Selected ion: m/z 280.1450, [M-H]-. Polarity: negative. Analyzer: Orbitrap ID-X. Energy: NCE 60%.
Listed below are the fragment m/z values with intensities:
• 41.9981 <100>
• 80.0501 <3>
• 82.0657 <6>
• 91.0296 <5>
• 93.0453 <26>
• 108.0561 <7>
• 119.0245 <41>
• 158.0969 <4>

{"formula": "C17H19N3O", "fragments": "119.0245 C6H3N2O-, 108.0561 C5H6N3-, 93.0453 C5H5N2-, 82.0657 C5H8N-, 41.9981 CNO-", "rdbe": "10", "smiles": "O=C(Nc1ccncc1)N1CCCCC1c1ccccc1"}
